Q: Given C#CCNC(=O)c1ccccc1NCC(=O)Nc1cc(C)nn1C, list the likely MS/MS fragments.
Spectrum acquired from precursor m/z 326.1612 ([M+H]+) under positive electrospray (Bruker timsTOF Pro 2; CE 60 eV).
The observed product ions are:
138.067 198
132.045 999
124.088 68
112.087 114
105.034 341
104.050 208
95.061 62
77.039 545
Ion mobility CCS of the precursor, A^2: 179.4
